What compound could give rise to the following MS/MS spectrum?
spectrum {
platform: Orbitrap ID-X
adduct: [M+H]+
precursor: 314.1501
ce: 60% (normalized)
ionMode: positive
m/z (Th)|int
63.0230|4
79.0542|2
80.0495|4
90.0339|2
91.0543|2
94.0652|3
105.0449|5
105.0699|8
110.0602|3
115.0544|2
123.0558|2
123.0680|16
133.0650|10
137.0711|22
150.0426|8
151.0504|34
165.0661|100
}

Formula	C17H19N3O3
Smiles	COc1cc(CNC(=O)NC2c3ccccc3CC2O)ccn1
